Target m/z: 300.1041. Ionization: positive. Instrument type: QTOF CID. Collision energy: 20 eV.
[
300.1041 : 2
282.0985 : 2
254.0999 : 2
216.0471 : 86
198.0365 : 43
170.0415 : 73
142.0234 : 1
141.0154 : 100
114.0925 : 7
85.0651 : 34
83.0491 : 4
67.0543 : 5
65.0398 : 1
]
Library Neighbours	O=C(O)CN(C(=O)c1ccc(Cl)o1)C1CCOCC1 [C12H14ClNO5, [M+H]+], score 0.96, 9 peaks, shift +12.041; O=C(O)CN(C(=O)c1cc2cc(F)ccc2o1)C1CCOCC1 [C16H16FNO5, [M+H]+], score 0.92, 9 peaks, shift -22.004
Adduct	[M+H]+
Formula	C14H15F2NO4
Rdbe	7
Smiles	O=C(O)CN(C(=O)c1cc(F)ccc1F)C1CCOCC1
